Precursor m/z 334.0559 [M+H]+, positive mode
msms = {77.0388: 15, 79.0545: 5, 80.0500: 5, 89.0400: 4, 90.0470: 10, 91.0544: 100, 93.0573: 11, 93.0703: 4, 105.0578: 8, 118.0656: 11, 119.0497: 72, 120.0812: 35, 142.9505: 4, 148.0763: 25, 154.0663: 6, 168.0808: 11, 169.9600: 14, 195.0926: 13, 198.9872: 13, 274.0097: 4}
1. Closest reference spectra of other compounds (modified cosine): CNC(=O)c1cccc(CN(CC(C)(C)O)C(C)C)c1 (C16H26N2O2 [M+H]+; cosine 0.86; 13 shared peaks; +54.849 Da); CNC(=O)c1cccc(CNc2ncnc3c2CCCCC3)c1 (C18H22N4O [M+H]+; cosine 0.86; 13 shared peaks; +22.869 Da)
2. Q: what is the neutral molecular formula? C15H16BrN3O
3. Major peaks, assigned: 198.9872 C7H8BrN2+; 195.0926 C13H11N2+; 169.9600 C6H5BrN+; 148.0763 C9H10NO+; 120.0812 C8H10N+; 119.0497 C8H7O+; 91.0544 C7H7+; 77.0388 C6H5+
4. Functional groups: amide, benzene ring, pyridine, aryl bromide
5. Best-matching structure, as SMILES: CNC(=O)c1cccc(CNc2ncc(C)cc2Br)c1
6. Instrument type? Bruker timsTOF Pro 2
7. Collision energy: 60 eV
8. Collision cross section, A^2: 169.0
